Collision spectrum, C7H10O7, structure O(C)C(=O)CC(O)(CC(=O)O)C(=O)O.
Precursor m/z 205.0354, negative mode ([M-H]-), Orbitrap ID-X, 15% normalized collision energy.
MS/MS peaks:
tall	111.0083 [C5H3O3-]
medium	205.0345 [C7H9O7-] 173.0086 [C6H5O6-] 143.0346 [C6H7O4-] 87.0083 [C3H3O3-]
